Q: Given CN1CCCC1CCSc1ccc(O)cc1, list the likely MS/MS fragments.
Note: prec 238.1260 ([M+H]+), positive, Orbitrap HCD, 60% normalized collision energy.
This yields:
low [<5%]: m/z 42.0337 [C2H4N+] 95.0488 [C6H7O+]
mid [5-30%]: m/z 44.0493 [C2H6N+] 44.9792 [CHS+] 70.0648 [C4H8N+] 79.0539 [C6H7+] 81.0695 [C6H9+] 112.1117 [C7H14N+] 125.0052 [C6H5OS+] 139.0209 [C7H7OS+]
high [>30%]: m/z 58.0648 [C3H8N+] 84.0804 [C5H10N+]
